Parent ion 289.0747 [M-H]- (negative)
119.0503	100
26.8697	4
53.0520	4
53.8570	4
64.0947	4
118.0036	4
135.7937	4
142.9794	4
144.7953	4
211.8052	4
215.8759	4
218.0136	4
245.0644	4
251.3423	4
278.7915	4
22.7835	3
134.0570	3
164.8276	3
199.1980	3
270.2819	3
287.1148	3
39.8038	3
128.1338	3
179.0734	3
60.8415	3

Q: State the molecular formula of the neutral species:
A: C15H15ClN2O2
Q: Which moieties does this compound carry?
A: amide; phenol; benzene ring; pyridine; aryl chloride
Q: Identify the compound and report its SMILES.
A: C(=O)(c1ccncc1Cl)N(C)C(C)c1cccc(O)c1
Q: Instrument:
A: Bruker timsTOF Pro 2
Q: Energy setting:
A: 40 eV
Q: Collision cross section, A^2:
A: 184.1
